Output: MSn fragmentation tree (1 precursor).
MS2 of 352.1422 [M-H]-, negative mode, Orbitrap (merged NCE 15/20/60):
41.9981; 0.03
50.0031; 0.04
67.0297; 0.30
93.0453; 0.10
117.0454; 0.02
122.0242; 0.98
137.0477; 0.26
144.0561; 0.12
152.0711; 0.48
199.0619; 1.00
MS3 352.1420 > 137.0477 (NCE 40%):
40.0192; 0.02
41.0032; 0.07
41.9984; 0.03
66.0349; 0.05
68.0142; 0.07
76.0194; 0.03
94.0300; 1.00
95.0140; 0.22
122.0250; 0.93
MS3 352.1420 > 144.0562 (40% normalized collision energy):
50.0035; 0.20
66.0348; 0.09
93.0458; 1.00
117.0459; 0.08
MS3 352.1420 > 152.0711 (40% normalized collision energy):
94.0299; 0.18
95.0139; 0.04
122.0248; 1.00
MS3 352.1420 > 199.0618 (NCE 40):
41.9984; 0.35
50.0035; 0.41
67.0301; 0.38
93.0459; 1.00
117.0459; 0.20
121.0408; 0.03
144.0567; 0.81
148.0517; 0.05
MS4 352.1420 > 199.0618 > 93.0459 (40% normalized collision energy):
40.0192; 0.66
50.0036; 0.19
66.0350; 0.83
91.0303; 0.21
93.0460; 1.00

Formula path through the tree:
C18H18N5O3- -(C10H12N2O3)-> C8H6N3-
C18H18N5O3- -(C10H8N4O)-> C8H10NO2-
C18H18N5O3- -(C8H11NO2)-> C10H7N4O-
Question: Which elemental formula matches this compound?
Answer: C18H19N5O3
Question: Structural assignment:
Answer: COc1ccc(OC)c(NC(=O)NCc2cccnc2-n2ccnc2)c1
